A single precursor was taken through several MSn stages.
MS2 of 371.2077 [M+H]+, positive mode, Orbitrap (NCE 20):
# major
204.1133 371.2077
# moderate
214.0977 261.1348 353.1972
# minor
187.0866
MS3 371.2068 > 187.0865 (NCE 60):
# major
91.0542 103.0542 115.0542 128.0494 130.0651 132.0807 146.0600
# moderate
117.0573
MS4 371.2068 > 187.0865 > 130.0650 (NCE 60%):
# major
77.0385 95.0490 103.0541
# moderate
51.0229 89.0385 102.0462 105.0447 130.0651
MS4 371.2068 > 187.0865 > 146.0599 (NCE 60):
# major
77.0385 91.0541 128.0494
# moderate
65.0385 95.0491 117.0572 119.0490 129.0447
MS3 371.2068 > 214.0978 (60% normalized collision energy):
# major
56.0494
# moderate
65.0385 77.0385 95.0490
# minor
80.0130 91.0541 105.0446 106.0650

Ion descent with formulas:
C20H27N4O3+ -(C9H16N2O2)-> C11H11N2O+ -(C2H3NO)-> C9H8N+
C20H27N4O3+ -(C9H16N2O2)-> C11H11N2O+ -(C2H3N)-> C9H8NO+
C20H27N4O3+ -(C8H15NO2)-> C12H12N3O+
Formula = C20H26N4O3
Smiles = Cc1c(NC(=O)CNC(=O)C2CCCCC2)c(=O)n(-c2ccccc2)n1C
